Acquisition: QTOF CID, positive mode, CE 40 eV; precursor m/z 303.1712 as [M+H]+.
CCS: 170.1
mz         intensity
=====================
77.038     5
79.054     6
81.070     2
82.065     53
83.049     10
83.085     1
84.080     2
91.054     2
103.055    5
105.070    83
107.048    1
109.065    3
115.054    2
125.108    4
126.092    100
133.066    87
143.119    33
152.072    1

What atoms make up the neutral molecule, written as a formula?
C17H22N2O3
2D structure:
NC(=O)CC1CCN(C(=O)C2COc3ccccc3C2)CC1
